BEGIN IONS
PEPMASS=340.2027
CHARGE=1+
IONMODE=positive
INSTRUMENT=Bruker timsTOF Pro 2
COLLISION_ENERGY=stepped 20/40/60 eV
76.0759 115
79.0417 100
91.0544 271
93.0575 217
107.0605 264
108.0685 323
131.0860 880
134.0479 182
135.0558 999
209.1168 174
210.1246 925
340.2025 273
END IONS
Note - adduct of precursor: [M+H]+
Which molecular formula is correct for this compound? C20H25N3O2
Fragment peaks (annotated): 210.1246 C10H16N3O2+, 135.0558 C7H7N2O+, 131.0860 C10H11+
Any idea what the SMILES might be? O=C(NCc1ccncc1)N(CCCO)C1CCCc2ccccc21
